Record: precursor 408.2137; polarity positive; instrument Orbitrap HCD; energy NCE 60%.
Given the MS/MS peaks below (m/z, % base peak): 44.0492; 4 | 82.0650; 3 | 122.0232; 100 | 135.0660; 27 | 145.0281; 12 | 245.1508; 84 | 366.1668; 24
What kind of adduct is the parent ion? [M+H]+. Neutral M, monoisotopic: 407.2070. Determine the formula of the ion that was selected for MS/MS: C21H26N7O2+. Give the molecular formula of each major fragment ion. 366.1668 C18H20N7O2+, 245.1508 C12H17N6+, 145.0281 C9H5O2+, 135.0660 C6H7N4+, 122.0232 C6H4NO2+, 82.0650 C5H8N+, 44.0492 C2H6N+. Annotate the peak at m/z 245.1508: C12H17N6+. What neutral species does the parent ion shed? C3H6 (propene) to 366.1668. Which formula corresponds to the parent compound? C21H25N7O2. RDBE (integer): 13. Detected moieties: amide; aniline nitrogen; pyridine; pyrrolidine. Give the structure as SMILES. Cc1nnc2ccc(N3CC4CN(C(=O)c5ccc(OC(C)C)nc5)CC4C3)nn12.
